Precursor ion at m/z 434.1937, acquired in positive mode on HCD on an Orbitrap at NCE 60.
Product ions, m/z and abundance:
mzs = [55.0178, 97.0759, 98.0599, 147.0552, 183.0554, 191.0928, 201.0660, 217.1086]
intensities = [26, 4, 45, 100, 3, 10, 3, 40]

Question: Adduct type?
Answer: [M+H]+
Question: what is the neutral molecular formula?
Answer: C22H23N7O3
Question: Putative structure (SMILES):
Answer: n1(CCC(=O)NCCn2nc(-n3nc(C)cc3C)ccc2=O)cnc2ccccc2c1=O
